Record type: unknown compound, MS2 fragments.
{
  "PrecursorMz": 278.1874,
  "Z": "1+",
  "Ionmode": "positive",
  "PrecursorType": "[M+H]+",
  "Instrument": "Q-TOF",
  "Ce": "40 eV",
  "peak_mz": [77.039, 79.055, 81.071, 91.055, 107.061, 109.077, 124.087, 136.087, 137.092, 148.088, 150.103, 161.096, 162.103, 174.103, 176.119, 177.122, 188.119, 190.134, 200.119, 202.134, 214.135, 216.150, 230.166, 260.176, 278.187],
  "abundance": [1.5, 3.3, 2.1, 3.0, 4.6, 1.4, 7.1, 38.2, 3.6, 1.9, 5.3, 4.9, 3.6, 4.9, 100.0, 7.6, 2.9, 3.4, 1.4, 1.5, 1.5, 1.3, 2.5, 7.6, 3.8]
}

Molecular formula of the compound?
C15H23N3O2
Which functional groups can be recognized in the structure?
alcohol, aniline nitrogen, pyrrolidine, pyrimidine
Resolved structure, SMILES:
Cc1cnc(N2CCCC2C2COCCC2O)nc1C
